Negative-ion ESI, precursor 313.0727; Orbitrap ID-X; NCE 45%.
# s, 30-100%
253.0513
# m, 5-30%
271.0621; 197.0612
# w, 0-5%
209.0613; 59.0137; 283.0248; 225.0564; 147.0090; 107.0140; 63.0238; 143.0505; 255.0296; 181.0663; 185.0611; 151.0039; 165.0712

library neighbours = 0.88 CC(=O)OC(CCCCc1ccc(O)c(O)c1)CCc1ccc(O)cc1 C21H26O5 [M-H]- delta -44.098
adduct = [M-H]-
formula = C17H14O6
fragments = 271.0621 C15H11O5-, 253.0513 C15H9O4-, 197.0612 C13H9O2-
class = Flavonoids
np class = Shikimates and Phenylpropanoids > Flavonoids > Dihydroflavonols
smiles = CC(=O)OC1C(=O)c2c(O)cc(O)cc2OC1c1ccccc1
reported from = Populus yunnanensis, Populus tristis, among others
